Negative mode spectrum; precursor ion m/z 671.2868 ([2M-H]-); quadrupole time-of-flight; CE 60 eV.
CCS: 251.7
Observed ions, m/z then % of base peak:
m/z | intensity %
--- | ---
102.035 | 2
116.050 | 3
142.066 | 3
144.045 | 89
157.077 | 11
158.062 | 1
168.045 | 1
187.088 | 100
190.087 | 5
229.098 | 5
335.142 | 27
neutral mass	336.1474
formula	C20H20N2O3
fragments	335.142 C20H19N2O3-, 187.088 C11H11N2O-, 144.045 C9H6NO-
smiles	N#Cc1cccc(C2CN(C(=O)CCc3ccc(O)cc3)CCO2)c1
